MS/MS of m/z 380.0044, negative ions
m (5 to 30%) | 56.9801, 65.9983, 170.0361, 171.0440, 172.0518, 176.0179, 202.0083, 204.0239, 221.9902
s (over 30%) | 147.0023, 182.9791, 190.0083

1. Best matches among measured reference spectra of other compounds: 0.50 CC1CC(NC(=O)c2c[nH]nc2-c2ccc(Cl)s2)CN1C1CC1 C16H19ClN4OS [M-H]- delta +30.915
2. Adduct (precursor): [M-H]-
3. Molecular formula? C16H13Cl2N3O2S
4. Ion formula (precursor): C16H12Cl2N3O2S-
5. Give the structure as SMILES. O=C(NCC(O)c1cccc(Cl)c1)c1cn[nH]c1-c1ccc(Cl)s1
6. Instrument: Orbitrap ID-X
7. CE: NCE 45
